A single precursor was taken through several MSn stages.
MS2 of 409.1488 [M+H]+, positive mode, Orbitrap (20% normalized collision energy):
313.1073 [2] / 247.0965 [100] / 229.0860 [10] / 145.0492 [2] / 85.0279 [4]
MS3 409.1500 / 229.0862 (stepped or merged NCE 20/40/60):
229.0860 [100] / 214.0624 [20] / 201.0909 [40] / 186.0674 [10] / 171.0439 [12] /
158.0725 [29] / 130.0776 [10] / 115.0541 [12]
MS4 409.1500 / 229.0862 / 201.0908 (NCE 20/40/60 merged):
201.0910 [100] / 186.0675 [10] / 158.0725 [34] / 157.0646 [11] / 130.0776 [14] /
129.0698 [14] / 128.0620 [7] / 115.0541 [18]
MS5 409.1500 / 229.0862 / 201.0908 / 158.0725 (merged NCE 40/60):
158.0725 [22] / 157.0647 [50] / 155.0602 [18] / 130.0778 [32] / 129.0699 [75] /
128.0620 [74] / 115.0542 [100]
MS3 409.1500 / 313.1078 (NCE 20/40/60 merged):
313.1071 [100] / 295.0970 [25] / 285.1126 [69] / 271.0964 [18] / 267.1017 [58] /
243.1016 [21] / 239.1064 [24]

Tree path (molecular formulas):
C20H25O9+, minus C6H12O6 gives C14H13O3+, minus CO gives C13H13O2+, minus C2H3O gives C11H10O+
C20H25O9+, minus C2H8O4 gives C18H17O5+
FORMULA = C20H24O9
SMILES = OC1C(CO)OC(Oc2cc(OC)cc3cc(C)c(C(C)=O)c(O)c23)C(O)C1O
NAME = Torachrysone 8-O-Glucoside
